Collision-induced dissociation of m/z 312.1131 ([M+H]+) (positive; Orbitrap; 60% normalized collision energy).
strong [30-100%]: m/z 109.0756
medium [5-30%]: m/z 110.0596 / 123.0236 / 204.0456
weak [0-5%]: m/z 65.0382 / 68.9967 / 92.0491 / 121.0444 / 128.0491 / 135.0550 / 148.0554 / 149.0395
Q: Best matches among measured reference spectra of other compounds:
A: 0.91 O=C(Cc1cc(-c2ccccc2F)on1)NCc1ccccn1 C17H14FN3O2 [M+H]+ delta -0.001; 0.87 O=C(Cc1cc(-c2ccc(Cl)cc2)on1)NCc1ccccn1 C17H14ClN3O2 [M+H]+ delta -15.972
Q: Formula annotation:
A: C17H14FN3O2
Q: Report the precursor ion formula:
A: C17H15FN3O2+
Q: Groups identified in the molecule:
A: amide, benzene ring, pyridine, aryl fluoride
Q: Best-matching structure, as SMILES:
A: Cc1cccnc1NC(=O)Cc1cc(-c2ccccc2F)on1
